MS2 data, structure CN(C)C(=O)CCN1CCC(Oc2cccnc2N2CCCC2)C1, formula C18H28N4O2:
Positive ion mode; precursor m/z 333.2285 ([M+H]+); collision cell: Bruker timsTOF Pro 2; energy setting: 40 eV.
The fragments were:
# dominant
82.065 100.076 163.087 165.103
# intermediate
72.045 123.055 129.102 158.061 169.134
# minor
67.042 80.050 84.081 156.045 246.159 256.145
Ion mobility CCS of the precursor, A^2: 174.7
